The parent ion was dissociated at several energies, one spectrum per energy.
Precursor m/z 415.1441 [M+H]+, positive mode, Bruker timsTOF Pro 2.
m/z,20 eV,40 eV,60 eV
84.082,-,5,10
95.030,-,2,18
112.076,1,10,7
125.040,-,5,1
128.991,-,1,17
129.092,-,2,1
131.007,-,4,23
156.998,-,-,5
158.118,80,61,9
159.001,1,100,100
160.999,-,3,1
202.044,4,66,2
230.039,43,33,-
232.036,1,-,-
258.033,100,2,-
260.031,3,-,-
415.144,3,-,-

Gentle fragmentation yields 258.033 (C11H10ClFNO3+) as the main ion, while stronger fragmentation makes 159.001 (C7H5ClFO+) the main ion.
Which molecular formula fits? C19H24ClFN2O5
Any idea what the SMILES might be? CCOC(=O)C1CCCN(C(=O)CN(C)C(=O)COc2ccc(F)cc2Cl)C1
Which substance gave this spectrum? ethyl 1-{2-[2-(2-chloro-4-fluorophenoxy)-N-methylacetamido]acetyl}piperidine-3-carboxylate
